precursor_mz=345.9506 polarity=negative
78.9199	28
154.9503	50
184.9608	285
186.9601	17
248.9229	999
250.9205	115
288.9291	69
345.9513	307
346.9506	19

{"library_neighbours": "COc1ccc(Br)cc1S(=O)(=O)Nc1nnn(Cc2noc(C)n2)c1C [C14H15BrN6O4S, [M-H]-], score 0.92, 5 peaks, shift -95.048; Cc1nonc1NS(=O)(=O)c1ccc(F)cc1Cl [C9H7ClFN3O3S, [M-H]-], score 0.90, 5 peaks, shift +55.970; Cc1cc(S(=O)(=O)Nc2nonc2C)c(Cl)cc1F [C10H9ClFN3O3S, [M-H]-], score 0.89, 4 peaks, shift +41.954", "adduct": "[M-H]-", "neutral_mass": "346.9575", "formula": "C10H10BrN3O4S", "diagnostic_ions": "78.9199 = bromide", "groups": "methoxy; sulfonamide; benzene ring; aryl bromide", "smiles": "COc1ccc(Br)cc1S(=O)(=O)Nc1noc(C)n1", "instrument": "Bruker timsTOF Pro 2", "collision_energy": "20 eV", "ccs": "163.7"}
